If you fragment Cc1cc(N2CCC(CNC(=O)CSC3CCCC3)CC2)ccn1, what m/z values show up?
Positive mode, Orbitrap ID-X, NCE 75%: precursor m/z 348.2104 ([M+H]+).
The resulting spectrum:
strong [30-100%]: 121.0760, 175.1230, 189.1387, 204.1497, 206.1654
medium [5-30%]: 93.0573, 109.0759, 122.0838, 134.0838, 135.0916, 232.1448, 280.1483
